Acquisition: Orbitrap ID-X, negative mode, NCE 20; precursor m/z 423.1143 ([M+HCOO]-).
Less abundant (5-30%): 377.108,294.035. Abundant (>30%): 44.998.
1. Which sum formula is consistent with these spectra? C17H16F6N2O
2. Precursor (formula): C18H17F6N2O3-
3. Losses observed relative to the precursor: CH2O2 (formic acid from the adduct) to 377.108
4. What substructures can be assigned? alcohol, secondary amine, benzene ring, pyridine, piperidine, trifluoromethyl
5. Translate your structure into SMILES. OC(c1cc(C(F)(F)F)nc2c(C(F)(F)F)cccc12)C1CCCCN1
6. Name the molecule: mefloquine
